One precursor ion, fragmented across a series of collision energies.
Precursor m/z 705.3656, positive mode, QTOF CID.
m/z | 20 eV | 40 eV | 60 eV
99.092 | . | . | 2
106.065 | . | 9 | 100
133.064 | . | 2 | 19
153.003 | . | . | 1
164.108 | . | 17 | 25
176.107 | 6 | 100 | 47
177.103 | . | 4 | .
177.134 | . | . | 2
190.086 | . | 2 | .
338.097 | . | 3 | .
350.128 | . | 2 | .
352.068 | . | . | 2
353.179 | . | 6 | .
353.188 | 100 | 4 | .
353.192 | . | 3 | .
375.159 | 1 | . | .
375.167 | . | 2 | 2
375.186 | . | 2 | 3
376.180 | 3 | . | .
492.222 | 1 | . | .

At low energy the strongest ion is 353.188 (C21H25N2O3+), but at high energy 106.065 (C7H8N+) outgrows it.
What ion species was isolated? [2M+H]+. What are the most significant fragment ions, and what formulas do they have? 353.188 C21H25N2O3+, 176.107 C11H14NO+, 164.108 C10H14NO+, 133.064 C9H9O+, 106.065 C7H8N+. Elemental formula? C21H24N2O3. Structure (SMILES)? CC(C)C(=O)Nc1ccc(CNC(=O)C2OCCc3ccccc32)cc1.
